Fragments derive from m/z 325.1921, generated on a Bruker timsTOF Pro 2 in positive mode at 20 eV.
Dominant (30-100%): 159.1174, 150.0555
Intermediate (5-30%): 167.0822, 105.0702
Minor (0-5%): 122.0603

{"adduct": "[M+H]+", "neutral_mass": "324.1838", "candidate_formulas": "C15H27F3N2S (+0.4 ppm), C10H25FN8OS (-2.4 ppm), C20H24N2O2 (+3.2 ppm), C15H30FO4P (-5.4 ppm); 27 CHNOPSFCl formulas within 10 ppm", "formula": "C20H24N2O2", "groups": "amide, benzene ring, pyridine", "smiles": "Cc1cccc(C2(NC(=O)Cn3cccc(C)c3=O)CCCC2)c1"}
